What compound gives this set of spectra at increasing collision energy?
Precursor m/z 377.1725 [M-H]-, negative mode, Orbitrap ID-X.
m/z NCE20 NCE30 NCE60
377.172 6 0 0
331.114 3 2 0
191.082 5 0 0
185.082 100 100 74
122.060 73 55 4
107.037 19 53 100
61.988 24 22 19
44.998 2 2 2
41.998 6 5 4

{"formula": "C20H22N6O2", "smiles": "COc1ccccc1NC(=O)NCCn1nc(-c2cnccn2)cc1C1CC1"}
